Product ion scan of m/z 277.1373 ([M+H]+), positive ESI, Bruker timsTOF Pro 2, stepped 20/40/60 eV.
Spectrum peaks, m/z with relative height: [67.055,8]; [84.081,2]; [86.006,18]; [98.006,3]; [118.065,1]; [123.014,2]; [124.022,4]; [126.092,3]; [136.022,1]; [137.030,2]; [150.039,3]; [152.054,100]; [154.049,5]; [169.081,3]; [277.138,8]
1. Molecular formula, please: C15H20N2OS
2. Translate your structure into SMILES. O=C(CC1C=CCC1)NC1(c2nccs2)CCCC1
3. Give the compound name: 2-(cyclopent-2-en-1-yl)-N-[1-(1,3-thiazol-2-yl)cyclopentyl]acetamide
